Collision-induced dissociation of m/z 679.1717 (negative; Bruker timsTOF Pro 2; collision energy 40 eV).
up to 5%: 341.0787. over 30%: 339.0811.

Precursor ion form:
[2M-H]-
Formula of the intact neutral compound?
C18H16N2O3S
